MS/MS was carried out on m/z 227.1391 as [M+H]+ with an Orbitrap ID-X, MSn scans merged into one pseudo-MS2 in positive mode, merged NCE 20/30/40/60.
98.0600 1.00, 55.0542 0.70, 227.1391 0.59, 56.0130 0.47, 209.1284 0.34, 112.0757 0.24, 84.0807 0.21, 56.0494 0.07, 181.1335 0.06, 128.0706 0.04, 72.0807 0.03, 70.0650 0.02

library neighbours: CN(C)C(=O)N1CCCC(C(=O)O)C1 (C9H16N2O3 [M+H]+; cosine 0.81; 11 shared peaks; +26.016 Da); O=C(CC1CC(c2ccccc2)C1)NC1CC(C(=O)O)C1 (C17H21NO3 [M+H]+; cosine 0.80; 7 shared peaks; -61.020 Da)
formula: C11H18N2O3
fragments: 209.1284 C11H17N2O2+, 112.0757 C6H10NO+, 98.0600 C5H8NO+, 56.0130 C2H2NO+, 55.0542 C4H7+
rdbe: 4
groups: carboxylic acid, urea, piperidine, pyrrolidine
smiles: O=C(O)C1CCCN(C(=O)N2CCCC2)C1
